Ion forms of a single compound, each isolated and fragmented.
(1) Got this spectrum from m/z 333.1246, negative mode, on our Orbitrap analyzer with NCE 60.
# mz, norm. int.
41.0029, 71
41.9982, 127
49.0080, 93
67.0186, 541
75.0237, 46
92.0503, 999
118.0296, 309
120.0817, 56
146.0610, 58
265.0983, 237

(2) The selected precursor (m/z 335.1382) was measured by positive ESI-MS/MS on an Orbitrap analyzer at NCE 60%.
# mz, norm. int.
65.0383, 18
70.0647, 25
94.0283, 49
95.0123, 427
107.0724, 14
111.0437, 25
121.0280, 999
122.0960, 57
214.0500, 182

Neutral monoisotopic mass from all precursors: 334.1319 from 333.1246 as [M-H]-; 334.1309 from 335.1382 as [M+H]+.
What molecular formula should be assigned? C20H18N2O3
Fragmentation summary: from the [M-H]- precursor, 265.0983 C16H13N2O2-, 118.0296 C7H4NO-, 92.0503 C6H6N-, 67.0186 C4H3O-, 41.9982 CNO-
Enter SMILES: Cc1cc(C)cc(NC(=O)c2ccc(NC(=O)c3ccco3)cc2)c1
